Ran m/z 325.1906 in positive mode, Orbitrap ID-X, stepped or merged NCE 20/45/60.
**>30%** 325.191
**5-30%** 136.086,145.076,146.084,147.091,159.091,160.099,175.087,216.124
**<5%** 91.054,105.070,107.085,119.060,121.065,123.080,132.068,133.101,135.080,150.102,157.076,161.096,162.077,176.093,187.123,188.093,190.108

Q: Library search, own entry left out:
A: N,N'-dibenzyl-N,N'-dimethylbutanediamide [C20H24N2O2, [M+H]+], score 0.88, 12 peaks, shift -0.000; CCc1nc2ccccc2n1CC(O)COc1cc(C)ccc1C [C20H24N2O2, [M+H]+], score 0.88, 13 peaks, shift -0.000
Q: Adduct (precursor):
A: [M+H]+
Q: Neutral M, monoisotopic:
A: 324.1838
Q: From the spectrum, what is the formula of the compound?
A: C20H24N2O2
Q: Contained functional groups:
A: alcohol, benzene ring, imidazole
Q: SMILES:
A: c1(CC)nc2ccccc2n1CC(O)COc1ccc(C)c(C)c1
